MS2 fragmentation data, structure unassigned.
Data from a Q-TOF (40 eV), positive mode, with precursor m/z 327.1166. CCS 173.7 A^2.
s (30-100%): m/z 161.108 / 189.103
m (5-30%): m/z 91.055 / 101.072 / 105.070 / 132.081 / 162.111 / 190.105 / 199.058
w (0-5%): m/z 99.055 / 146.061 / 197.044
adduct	[M+H]+
formula	C18H18N2O2S
smiles	O=C1CN(C(=O)C(Sc2ccccc2)c2ccccc2)CCN1
